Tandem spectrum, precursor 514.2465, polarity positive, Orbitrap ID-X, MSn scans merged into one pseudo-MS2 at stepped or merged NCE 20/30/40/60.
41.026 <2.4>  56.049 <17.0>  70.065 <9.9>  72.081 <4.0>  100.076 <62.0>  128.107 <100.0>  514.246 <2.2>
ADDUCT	[M+H]+
FORMULA	C29H31N5O4
PRECURSOR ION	C29H32N5O4+
DIAGNOSTIC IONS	100.076 = methylene-morpholinium
RDBE	17
SMILES	COc1cc2c(Nc3ccc(NC(=O)c4ccccc4)cc3)ncnc2cc1OCCCN1CCOCC1
